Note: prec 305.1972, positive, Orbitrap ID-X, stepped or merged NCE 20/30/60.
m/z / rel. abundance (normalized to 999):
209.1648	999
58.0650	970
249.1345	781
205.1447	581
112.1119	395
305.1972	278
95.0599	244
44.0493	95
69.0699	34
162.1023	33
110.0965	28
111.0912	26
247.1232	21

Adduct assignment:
[M+H]+
Identify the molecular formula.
C16H24N4O2
Give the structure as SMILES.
CN1CC(CN2CCCC(COc3ncccn3)C2)CC1=O
